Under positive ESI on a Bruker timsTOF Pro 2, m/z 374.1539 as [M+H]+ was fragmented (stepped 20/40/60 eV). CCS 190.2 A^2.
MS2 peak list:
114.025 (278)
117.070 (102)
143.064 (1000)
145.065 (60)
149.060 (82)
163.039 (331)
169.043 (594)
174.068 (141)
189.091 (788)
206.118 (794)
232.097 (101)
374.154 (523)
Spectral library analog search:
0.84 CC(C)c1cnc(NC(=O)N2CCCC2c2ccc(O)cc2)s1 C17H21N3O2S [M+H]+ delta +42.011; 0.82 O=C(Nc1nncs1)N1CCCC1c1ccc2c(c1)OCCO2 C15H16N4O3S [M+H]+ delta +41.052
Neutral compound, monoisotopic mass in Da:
373.1460
Formula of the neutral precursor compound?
C19H23N3O3S
Write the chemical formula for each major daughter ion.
232.097 C13H14NO3+; 206.118 C12H16NO2+; 189.091 C12H13O2+; 169.043 C7H9N2OS+; 149.060 C9H9O2+; 143.064 C6H11N2S+; 117.070 C9H9+; 114.025 C4H6N2S+
Structural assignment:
CCCc1csc(NC(=O)N2CCCC2c2ccc3c(c2)OCCO3)n1
